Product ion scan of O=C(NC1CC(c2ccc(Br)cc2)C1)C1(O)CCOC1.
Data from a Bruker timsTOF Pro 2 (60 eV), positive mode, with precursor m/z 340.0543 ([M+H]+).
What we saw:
strong (>30%): 115.055 128.063 129.071
medium (5-30%): 127.054
weak (<5%): 89.039 102.047 168.966
CCS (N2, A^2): 179.8
